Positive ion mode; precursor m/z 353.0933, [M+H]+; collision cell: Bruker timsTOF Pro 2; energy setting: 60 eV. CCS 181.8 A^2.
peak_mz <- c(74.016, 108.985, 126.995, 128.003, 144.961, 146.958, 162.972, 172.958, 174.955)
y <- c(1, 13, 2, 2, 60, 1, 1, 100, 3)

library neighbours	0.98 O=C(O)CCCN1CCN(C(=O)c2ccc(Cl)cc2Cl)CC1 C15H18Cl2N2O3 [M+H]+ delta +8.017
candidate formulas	C16H18Cl2N4O (+0.7 ppm), C16H17ClF4O2 (+2.0 ppm), C12H10F6N6 (-3.1 ppm), C11H17F5N2O3S (-5.6 ppm), C9H23Cl2N4O4P (+7.5 ppm); 124 CHNOPSFCl formulas within 10 ppm
formula	C16H18Cl2N4O
precursor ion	C16H19Cl2N4O+
smiles	CC(C)Cc1nnc2n1CCN(C(=O)c1ccc(Cl)cc1Cl)C2
